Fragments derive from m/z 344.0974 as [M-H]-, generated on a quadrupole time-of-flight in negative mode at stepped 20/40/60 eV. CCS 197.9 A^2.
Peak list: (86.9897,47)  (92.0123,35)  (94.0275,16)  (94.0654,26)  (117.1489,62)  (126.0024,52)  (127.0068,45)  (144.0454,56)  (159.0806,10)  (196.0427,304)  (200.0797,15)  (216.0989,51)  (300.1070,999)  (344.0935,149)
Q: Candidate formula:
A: C18H19NO4S
Q: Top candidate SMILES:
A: O=C(O)c1csc(C(=O)NCC2(CO)CCC2c2ccccc2)c1
